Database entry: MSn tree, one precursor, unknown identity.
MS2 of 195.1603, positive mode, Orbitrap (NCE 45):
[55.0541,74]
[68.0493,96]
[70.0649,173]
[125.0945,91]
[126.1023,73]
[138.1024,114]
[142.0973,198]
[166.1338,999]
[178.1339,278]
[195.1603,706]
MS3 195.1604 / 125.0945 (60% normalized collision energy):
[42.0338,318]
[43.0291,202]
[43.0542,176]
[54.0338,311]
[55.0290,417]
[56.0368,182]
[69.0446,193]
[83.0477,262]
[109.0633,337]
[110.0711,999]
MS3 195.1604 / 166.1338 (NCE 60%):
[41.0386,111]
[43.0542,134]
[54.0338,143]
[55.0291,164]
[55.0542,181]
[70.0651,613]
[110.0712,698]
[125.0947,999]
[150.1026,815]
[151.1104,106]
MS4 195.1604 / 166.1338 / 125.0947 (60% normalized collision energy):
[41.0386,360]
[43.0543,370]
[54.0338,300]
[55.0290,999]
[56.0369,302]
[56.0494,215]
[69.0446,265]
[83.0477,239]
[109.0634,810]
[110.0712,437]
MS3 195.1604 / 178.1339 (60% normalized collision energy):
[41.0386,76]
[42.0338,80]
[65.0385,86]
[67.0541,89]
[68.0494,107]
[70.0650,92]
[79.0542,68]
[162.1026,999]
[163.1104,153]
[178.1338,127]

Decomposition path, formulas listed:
C10H19N4+, minus C4H8N gives C6H11N3+
C10H19N4+, minus CH3N gives C9H16N3+, minus C3H5 gives C6H11N3+
C10H19N4+, minus H3N gives C10H16N3+
- The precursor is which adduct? [M+H]+
- what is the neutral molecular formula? C10H18N4
- Inferred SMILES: CC(C)c1nnc2n1CC(CN)CC2
